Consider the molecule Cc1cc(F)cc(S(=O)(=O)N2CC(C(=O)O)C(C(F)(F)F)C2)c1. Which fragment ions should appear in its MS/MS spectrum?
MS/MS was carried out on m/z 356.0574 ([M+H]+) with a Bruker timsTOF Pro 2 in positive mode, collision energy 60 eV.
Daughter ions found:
MZ;Abundance;assignment
83.0292;37;
89.0207;2;C4H3F2+
89.0388;5;C7H5+
109.0453;100;C7H6F+
137.0212;2;C5H4F3O+
